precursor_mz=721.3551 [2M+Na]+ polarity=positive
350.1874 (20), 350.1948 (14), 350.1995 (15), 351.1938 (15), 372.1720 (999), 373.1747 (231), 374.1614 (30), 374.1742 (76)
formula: C18H27N3O2S
rdbe: 7
instrument: Bruker timsTOF Pro 2
collision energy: 40 eV
ccs: 275.5
